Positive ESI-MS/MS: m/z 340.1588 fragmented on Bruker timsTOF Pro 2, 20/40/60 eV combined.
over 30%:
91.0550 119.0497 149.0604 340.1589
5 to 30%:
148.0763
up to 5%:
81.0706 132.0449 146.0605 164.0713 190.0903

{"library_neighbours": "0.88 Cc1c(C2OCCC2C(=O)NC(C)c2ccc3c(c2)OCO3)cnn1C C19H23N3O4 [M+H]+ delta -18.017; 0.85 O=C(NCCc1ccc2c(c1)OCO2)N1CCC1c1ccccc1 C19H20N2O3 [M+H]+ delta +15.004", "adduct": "[M+H]+", "candidate_formulas": "C17H25NO4S (+3.2 ppm), C15H27F2NOS2 (+3.9 ppm), C21H17N5 (+9.2 ppm); 41 CHNOPSFCl formulas within 10 ppm", "formula": "C17H25NO4S", "smiles": "COC(=O)c1ccccc1CN(C)C1CCCCC1S(C)(=O)=O"}
